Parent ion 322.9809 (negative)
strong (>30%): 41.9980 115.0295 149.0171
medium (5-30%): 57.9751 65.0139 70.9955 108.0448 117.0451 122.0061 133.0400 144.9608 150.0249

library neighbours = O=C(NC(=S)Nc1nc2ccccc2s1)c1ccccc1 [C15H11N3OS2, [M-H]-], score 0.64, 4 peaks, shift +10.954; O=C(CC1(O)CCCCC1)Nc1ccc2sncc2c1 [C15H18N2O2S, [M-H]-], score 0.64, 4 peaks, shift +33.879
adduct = [M-H]-
neutral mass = 323.9891
candidate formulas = C15H11Cl2O2P (+2.5 ppm), C14H10Cl2N2OS (-2.8 ppm), C11H4F4O7 (-3.5 ppm), C10H10FO7PS (+4.0 ppm); 51 CHNOPSFCl formulas within 5 ppm
formula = C14H10Cl2N2OS
fragments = 150.0249 C7H6N2S-; 144.9608 C6H3Cl2-; 122.0061 C6H4NS-; 41.9980 CNO-
groups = amide, nitrile, benzene ring, thiophene, aryl chloride
name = 2,4-dichloro-N-(3-cyano-4,5-dimethylthiophen-2-yl)benzamide
smiles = Cc1sc(NC(=O)c2ccc(Cl)cc2Cl)c(C#N)c1C
instrument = Orbitrap ID-X
collision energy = NCE 60%
